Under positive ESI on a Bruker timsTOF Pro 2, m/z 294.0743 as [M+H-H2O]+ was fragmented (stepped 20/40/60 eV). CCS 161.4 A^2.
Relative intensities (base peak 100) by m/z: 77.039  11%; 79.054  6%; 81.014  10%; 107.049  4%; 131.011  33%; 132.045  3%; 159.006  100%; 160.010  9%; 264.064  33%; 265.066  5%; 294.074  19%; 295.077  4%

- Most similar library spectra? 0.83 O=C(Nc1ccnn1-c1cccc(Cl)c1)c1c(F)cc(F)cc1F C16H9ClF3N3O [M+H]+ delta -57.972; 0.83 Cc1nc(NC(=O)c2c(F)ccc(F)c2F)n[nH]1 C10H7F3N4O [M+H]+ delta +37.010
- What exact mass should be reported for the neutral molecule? 311.0769
- What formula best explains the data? C15H12F3NO3
- Which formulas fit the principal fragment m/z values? 264.064 C14H9F3NO+; 159.006 C7H2F3O+; 131.011 C6H2F3+
- Assigned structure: COc1ccc(NC(=O)c2c(F)ccc(F)c2F)cc1CO
